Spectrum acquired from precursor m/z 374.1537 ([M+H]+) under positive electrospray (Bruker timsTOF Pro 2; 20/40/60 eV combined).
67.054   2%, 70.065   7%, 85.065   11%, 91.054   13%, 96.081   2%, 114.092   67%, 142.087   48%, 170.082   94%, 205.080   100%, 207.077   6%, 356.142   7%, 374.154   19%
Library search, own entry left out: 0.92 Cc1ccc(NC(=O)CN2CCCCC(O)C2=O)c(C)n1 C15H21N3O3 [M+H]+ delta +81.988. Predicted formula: C19H23N3O3S. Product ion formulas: 356.142 C19H22N3O2S+, 205.080 C11H13N2S+, 170.082 C8H12NO3+, 142.087 C7H12NO2+, 114.092 C6H12NO+, 91.054 C7H7+, 85.065 C5H9O+, 70.065 C4H8N+. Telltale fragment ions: 91.054 = benzyl/tropylium. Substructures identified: amide; lactam; alcohol; benzene ring; thiazole. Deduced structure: Cc1nc(NC(=O)CN2CCCCC(O)C2=O)sc1Cc1ccccc1.
